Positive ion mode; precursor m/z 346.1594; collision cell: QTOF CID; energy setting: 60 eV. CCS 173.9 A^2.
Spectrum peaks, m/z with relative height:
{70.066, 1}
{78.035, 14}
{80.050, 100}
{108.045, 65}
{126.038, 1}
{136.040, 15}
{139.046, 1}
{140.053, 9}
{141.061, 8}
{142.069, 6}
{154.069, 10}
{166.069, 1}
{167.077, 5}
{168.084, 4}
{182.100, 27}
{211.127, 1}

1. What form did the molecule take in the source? [M+H]+
2. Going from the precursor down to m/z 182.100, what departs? C8H8N2O2
3. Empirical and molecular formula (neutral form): C18H23N3O2S
4. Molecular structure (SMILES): CC(C)c1csc(C2CCCN(C(=O)Cn3ccccc3=O)C2)n1
